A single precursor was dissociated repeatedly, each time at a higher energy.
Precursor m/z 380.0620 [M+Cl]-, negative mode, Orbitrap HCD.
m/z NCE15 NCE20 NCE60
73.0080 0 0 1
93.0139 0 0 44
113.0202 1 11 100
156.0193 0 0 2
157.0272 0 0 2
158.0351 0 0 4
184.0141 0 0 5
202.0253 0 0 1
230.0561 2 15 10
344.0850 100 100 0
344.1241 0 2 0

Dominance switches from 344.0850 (C17H12F2N3O3-) to 113.0202 (C6H3F2-) across the collision energy range.
1. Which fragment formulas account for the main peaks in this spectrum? 344.0850 C17H12F2N3O3-; 113.0202 C6H3F2-
2. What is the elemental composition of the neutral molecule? C17H13F2N3O3
3. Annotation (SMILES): CCOC(=O)c1cnn2ccc(NC(=O)c3c(F)cccc3F)cc12
